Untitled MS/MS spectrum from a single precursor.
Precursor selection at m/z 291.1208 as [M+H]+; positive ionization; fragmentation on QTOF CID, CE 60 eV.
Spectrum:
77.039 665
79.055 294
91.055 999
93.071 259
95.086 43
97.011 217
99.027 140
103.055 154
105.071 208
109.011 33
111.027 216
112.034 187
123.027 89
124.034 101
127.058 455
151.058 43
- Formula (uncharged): C12H22N2O2S2
- Please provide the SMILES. CC(C)(N)CNS(=O)(=O)c1ccc(C(C)(C)C)s1
